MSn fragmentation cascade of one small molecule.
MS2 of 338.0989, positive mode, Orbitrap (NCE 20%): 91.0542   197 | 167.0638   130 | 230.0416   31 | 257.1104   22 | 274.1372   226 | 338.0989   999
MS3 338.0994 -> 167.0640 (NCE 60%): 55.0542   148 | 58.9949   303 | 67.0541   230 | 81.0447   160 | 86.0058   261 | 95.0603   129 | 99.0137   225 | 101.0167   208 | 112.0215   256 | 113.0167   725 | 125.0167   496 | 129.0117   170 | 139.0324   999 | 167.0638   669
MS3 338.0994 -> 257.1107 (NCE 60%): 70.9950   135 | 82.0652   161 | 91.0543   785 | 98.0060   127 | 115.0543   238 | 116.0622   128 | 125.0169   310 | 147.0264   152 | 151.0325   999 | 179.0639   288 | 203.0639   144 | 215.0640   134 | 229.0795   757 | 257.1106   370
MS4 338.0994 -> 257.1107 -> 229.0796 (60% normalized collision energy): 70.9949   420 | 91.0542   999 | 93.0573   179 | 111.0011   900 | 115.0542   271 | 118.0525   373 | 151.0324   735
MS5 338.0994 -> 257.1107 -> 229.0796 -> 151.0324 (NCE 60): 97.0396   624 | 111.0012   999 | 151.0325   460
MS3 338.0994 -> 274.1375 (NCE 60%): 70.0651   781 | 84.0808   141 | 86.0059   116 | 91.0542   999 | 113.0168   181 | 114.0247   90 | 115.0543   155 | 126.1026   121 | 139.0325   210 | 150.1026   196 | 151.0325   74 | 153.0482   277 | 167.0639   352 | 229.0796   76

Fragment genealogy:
C15H20N3O2S2+ -(C7H9NO2S)-> C8H11N2S+
Adduct: [M+H]+
Formula: C15H19N3O2S2
Smiles: c1cccc(CS(=O)(=O)NCC2CCCN2c2nccs2)c1
